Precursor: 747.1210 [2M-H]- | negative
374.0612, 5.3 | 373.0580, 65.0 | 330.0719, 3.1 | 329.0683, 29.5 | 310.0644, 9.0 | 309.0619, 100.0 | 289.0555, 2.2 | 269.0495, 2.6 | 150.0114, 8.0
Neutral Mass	374.0645
Formula	C16H14ClF3N2O3
Fragments	150.0114 C8H5ClN-
Smiles	O=C(Cn1ccc2ccc(Cl)cc21)N1CCC(C(=O)O)(C(F)(F)F)C1
Instrument	Bruker timsTOF Pro 2
Collision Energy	20/40/60 eV combined
Ccs	249.3
